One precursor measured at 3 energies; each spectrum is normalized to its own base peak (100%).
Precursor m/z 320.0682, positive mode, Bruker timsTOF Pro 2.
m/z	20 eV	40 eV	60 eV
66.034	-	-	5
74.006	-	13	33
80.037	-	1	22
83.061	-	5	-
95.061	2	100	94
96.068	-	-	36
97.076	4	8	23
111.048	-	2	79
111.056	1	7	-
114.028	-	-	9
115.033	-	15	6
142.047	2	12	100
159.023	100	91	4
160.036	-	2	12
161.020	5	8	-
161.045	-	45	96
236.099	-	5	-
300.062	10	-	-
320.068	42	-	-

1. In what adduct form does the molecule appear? [M+H]+
2. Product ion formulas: 300.062 C12H12F2N3O2S+; 160.036 C7H5F3N+; 159.023 C5H7N2O2S+; 115.033 C4H7N2S+; 97.076 C5H9N2+; 96.068 C5H8N2+; 95.061 C5H7N2+; 80.037 C4H4N2+
3. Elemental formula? C12H12F3N3O2S
4. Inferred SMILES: Cc1nc(S(=O)(=O)Nc2ccc(C(F)(F)F)cc2)cn1C
5. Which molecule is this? 1,2-dimethyl-N-[4-(trifluoromethyl)phenyl]-1H-imidazole-4-sulfonamide
